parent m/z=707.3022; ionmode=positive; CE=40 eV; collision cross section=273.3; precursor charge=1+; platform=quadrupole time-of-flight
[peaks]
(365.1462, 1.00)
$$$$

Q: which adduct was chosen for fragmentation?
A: [2M+Na]+
Q: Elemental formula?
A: C17H21F3N2O2
Q: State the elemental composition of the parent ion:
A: C34H42F6N4NaO4+
